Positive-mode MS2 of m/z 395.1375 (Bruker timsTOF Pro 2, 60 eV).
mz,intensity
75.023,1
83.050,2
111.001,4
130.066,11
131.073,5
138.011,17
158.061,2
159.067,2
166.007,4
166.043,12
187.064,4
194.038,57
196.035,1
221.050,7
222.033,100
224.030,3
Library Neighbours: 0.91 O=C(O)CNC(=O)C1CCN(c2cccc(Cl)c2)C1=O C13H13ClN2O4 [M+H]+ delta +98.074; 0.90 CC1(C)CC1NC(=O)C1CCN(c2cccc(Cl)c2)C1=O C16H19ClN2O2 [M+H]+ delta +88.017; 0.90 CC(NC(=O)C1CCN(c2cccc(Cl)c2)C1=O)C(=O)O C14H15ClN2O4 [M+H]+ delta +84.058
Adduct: [M+H]+
Neutral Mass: 394.1295
Formula: C19H23ClN2O5
Fragments: 221.050 C11H10ClN2O+; 194.038 C10H9ClNO+; 166.043 C9H9ClN+; 138.011 C7H5ClN+; 130.066 C9H8N+
Smiles: O=C(O)CCN(C(=O)C1CCN(c2ccc(Cl)cc2)C1=O)C1CCOCC1
